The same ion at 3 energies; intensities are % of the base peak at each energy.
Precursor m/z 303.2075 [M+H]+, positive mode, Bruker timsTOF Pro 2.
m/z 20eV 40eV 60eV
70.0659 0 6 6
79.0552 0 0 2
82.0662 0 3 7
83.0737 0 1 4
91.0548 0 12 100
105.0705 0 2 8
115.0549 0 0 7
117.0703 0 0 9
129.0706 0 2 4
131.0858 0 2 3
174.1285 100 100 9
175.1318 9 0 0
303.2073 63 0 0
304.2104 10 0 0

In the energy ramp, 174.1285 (C12H16N+) starts as the base peak and 91.0548 (C7H7+) ends as it.
1. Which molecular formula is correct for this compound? C18H26N2O2
2. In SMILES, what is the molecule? O=C(CCN1CCCC1Cc1ccccc1)N1CCOCC1
3. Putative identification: 3-(2-benzylpyrrolidin-1-yl)-1-(morpholin-4-yl)propan-1-one
